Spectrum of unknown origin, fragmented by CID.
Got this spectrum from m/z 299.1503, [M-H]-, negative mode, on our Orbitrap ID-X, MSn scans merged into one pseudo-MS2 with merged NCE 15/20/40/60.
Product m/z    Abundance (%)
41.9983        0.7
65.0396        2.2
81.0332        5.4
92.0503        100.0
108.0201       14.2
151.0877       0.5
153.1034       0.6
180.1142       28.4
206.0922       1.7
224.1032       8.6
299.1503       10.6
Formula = C16H20N4O2
Groups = urea; benzene ring; pyrazole
Smiles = O=C(Nc1ccccc1)Nc1cnn(CC2CCOCC2)c1
